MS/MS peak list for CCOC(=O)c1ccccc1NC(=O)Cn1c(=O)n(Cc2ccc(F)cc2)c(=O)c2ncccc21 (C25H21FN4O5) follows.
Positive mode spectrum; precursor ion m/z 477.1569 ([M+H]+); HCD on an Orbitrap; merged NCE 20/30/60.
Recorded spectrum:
LARGE [over 30%]: m/z 109.044 [C7H6F+], 312.078 [C16H11FN3O3+]
MEDIUM [5 to 30%]: m/z 284.083 [C15H11FN3O2+], 477.156 [C25H22FN4O5+]
SMALL [up to 5%]: m/z 83.029, 105.044, 107.060
